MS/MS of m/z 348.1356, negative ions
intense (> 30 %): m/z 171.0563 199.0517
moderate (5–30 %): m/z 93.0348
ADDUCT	[M-H]-
FORMULA	C20H19N3O3
FRAGMENTS	199.0517 C11H7N2O2-; 171.0563 C10H7N2O-; 93.0348 C6H5O-
SMILES	O=C(CCc1nc2ccccc2c(=O)[nH]1)N1CC(Oc2ccccc2)C1
INSTRUMENT	Bruker timsTOF Pro 2
COLLISION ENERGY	40 eV
CCS	183.3
